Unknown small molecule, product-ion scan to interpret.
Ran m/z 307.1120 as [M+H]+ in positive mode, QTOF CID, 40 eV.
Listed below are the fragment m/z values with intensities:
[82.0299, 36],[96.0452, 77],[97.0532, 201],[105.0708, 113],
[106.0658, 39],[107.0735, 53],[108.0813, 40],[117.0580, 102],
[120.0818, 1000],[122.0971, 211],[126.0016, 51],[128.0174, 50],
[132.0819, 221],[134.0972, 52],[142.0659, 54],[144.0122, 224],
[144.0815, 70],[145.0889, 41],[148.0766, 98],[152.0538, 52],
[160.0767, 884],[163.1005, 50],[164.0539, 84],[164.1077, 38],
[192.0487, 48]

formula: C15H18N2O3S
groups: amide; benzene ring
smiles: Cc1cc(CS(=O)CC(=O)Nc2c(C)cccc2C)no1
